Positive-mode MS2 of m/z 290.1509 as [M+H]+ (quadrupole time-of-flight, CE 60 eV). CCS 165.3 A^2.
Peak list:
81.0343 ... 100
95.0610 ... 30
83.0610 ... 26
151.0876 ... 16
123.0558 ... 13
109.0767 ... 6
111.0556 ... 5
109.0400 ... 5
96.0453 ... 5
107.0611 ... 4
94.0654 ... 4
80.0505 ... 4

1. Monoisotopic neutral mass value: 289.1426
2. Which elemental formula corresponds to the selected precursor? C15H20N3O3+
3. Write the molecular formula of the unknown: C15H19N3O3
4. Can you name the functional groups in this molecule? amide; furan; pyrazole
5. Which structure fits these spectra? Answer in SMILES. CN(Cc1ccco1)C(=O)C1CCOC1c1ccnn1C
